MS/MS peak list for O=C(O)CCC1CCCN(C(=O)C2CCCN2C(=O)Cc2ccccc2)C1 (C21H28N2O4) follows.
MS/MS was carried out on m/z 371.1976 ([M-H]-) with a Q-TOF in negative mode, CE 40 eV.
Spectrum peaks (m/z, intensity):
major [over 30%]: 253.155
moderate [5 to 30%]: 156.103, 209.165, 214.087
minor [up to 5%]: 117.035, 186.056
